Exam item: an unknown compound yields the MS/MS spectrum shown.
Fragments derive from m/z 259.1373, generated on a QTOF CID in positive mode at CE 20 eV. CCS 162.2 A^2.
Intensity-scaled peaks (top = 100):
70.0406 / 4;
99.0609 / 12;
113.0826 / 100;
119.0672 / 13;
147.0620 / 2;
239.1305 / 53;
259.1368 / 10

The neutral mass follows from [M+H]+ as 259.1373 - 1.0073 = 258.1300 Da.
For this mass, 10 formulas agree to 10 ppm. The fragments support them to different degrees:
C8H17F3N4O2 -1.3 ppm, 36%
C11H16F2N4O +3.1 ppm, 100%
C9H21F2N2O2P -3.3 ppm, 92%
C11H19FN4S -5.5 ppm, 92%
C14H15FN4 +7.5 ppm, 93%
Flag: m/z 119.0672 has no C14H15FN4-derived formula; C11H16F2N4O gives C6H9F2+.
Highest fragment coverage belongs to C11H16F2N4O, which deviates by +3.1 ppm and has RDBE 5.
Annotated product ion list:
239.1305 C11H16FN4O+, loss of hydrogen fluoride (FH)
119.0672 C6H9F2+, loss of C5H8N4O
113.0826 C4H9N4+, loss of C7H8F2O
99.0609 C6H8F+, loss of C5H9FN4O
70.0406 C2H4N3+, loss of C9H13F2NO
Answer: C11H16F2N4O, CN(Cc1ncn[nH]1)C(=O)C1CCC(F)(F)CC1
